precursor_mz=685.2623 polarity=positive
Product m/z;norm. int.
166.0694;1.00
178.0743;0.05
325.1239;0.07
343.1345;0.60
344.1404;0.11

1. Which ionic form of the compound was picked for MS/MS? [2M+H]+
2. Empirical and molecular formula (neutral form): C16H18N6OS
3. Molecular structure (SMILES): Cc1ccnc2nc(C(=O)NCCc3nc4c(s3)CCCC4)nn12
4. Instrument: Bruker timsTOF Pro 2
5. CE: 60 eV
6. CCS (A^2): 247.2
